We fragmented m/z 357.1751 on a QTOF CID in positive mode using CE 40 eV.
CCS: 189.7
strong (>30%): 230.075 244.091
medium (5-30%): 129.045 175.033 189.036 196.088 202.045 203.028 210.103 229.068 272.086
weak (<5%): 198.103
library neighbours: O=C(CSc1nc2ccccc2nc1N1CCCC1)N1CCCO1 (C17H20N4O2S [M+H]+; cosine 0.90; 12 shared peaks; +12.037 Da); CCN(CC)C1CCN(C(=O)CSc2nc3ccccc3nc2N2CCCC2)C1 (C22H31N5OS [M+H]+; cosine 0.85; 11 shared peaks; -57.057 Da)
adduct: [M+H]+
candidate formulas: C14H19F3N8 (-1.8 ppm), C19H24N4OS (+2.1 ppm), C16H22F6N2 (-2.5 ppm), C10H24N6O8 (+6.4 ppm); 59 CHNOPSFCl formulas within 10 ppm
formula: C19H24N4OS
precursor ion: C19H25N4OS+
groups: amide; thioether; benzene ring; pyrrolidine
smiles: CC1CC(NC(=O)CSc2nc3ccccc3nc2N2CCCC2)C1
